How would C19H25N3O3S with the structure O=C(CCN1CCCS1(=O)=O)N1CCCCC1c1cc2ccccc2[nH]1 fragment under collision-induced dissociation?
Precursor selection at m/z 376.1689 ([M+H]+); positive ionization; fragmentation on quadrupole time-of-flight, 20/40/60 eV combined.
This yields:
|| ProductMz || RelativeIntensity || assignment ||
|| 376.1697 || 29 || C19H26N3O3S+ ||
|| 259.1116 || 86 ||  ||
|| 245.0958 || 30 ||  ||
|| 184.1124 || 83 || C13H14N+ ||
|| 134.0274 || 59 || C4H8NO2S+ ||
|| 130.0659 || 9 || C9H8N+ ||
|| 84.0815 || 100 || C5H10N+ ||
|| 70.0659 || 19 || C4H8N+ ||
CCS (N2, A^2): 180.9
